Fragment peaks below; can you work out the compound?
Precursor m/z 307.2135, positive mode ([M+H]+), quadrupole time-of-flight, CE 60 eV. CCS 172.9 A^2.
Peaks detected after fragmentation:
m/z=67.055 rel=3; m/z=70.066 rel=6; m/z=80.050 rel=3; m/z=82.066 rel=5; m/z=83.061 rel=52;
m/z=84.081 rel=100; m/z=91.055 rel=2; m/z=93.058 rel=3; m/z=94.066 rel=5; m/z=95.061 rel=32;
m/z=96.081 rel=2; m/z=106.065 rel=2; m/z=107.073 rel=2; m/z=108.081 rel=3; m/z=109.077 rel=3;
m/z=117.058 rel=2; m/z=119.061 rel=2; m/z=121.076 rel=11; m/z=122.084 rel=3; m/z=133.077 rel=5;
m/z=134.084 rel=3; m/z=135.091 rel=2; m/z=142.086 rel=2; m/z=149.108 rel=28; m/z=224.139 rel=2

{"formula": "C16H26N4O2", "smiles": "Cn1nccc1C1CCCCN1C(=O)COC1CCNCC1"}
